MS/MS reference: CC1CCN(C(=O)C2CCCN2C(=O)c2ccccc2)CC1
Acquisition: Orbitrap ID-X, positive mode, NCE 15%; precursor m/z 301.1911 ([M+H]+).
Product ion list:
105.0334:11; 174.0911:93; 202.0860:100
